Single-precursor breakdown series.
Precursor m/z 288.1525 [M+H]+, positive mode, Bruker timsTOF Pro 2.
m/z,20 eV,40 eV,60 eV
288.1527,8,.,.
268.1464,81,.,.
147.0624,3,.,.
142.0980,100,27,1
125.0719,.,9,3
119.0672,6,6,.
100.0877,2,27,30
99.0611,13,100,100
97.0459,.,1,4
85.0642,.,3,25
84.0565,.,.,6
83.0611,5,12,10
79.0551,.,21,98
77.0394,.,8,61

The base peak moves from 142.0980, C6H12N3O+, at the lowest energy to 99.0611, C6H8F+, at the highest.
Question: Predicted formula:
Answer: C13H19F2N3O2
Question: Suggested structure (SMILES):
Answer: Cc1nc(CCN(C)C(=O)C2CCCC(F)(F)C2)no1
